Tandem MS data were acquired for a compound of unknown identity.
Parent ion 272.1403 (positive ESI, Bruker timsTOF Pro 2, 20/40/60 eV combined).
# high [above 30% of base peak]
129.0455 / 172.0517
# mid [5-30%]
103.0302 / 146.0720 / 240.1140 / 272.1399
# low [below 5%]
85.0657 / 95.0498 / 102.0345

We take [M+H]+, so the intact neutral weighs 272.1403 - 1.0073 = 271.1330 Da.
Against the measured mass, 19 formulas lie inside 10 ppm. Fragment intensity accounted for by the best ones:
C15H17N3O2 +3.5 ppm, 100%
C7H21N5O4S +5.9 ppm, 81%
C8H14FN9O +9.2 ppm, 75%
Only C15H17N3O2 explains m/z 146.0720, assigning it to C8H8N3+; C7H21N5O4S does not.
Most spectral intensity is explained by C15H17N3O2; it sits at +3.5 ppm with RDBE 9.
Working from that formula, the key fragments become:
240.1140 C14H14N3O+, loss of methanol (CH4O)
172.0517 C9H6N3O+, loss of C6H12O
146.0720 C8H8N3+, loss of C7H10O2
129.0455 C8H5N2+, loss of C7H13NO2
85.0657 C5H9O+, loss of C10H9N3O
Here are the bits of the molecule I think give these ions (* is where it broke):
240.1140 *C1(CC(=O)Nc2nccc3ncccc23)CCC1
172.0517 *C(=O)Nc1nccc2ncccc12
146.0720 *Nc1nccc2ncccc12
129.0455 *c1nccc2ncccc12
The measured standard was 2-(1-methoxycyclobutyl)-N-(1,6-naphthyridin-5-yl)acetamide (C15H17N3O2), SMILES COC1(CC(=O)Nc2nccc3ncccc23)CCC1.
